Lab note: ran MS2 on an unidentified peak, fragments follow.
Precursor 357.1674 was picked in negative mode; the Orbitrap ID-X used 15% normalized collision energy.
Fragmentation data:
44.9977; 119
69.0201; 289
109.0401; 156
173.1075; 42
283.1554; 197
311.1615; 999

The [M+HCOO]- assignment implies a neutral mass of 357.1674 - 44.9982 = 312.1692 Da.
With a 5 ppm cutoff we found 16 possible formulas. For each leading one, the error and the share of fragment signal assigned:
C11H20F4N6 +2.0 ppm, 98%
C16H20N6O -2.1 ppm, 100%
C8H22ClFN10 -3.0 ppm, 91%
We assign C16H20N6O, which fits the MS/MS peaks best (-2.1 ppm; RDBE = 10).
Fragment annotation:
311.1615 C16H19N6O-, loss of formic acid from the adduct (CH2O2)
173.1075 C11H13N2-, loss of C6H8N4O3
69.0201 CHN4-, loss of C16H20N2O3
Substructure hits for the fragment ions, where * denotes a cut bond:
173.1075 *Nc1cccc2c1ccn2C(C)C
69.0201 *n1cnnn1
The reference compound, CC(C)n1ccc2c(NC(=O)CCCn3cnnn3)cccc21, has the formula C16H20N6O.
